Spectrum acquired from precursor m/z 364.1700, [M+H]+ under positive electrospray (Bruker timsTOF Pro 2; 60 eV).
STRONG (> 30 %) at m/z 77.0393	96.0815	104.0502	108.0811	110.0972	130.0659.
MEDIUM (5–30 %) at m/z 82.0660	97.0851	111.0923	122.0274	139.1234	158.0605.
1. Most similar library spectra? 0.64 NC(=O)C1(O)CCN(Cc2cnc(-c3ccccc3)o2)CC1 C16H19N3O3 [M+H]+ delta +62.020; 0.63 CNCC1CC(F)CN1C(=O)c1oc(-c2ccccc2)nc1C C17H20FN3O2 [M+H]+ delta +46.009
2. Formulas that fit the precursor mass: C9H27FN7O3PS (+2.6 ppm), C18H25N3O3S (+2.9 ppm), C19H18FN7 (+5.4 ppm), C13H25F4N3O2S (+6.5 ppm), C9H24F2N7O4P (+8.8 ppm); 62 CHNOPSFCl formulas within 10 ppm
3. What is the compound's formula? C18H25N3O3S
4. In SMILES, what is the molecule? CN(CC1CCCN(Cc2cc(-c3ccccc3)no2)C1)S(C)(=O)=O
